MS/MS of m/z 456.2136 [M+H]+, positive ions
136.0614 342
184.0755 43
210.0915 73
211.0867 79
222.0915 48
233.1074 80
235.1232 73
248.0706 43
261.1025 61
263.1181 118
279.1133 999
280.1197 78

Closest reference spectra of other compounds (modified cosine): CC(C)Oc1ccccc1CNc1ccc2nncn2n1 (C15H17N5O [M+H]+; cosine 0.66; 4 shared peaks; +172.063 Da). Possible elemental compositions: C25H25N7O2 (-1.4 ppm), C16H30F5N3O6 (+1.9 ppm), C14H27F2N9O6 (+2.4 ppm), C17H31F6N3O2S (+4.8 ppm); 79 CHNOPSFCl formulas within 5 ppm. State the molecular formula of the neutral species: C25H25N7O2. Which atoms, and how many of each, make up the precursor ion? C25H26N7O2+. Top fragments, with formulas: 279.1133 C17H15N2O2+; 263.1181 C17H15N2O+; 235.1232 C16H15N2+; 233.1074 C16H13N2+; 136.0614 C5H6N5+. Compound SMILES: CC(Nc1ncnc(N)c1C#N)c1cc2cccc(-c3ccc(=O)n(C)c3)c2c(=O)n1C(C)C. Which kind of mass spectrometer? Orbitrap ID-X. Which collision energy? NCE 60.
